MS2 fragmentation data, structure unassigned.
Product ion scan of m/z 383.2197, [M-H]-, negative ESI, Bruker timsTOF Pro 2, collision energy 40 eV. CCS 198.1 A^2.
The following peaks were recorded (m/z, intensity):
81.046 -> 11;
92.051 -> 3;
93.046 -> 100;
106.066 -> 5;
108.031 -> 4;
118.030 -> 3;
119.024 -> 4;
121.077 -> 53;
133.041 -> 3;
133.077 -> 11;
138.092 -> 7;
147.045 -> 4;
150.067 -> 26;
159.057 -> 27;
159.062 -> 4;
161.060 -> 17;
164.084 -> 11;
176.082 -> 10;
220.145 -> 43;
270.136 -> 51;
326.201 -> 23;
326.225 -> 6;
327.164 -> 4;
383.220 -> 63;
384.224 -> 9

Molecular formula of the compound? C20H28N6O2. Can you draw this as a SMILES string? CNC(=O)c1cccnc1NCC1CC(=O)N(C(C)(C)C)C1c1cnn(C)c1.
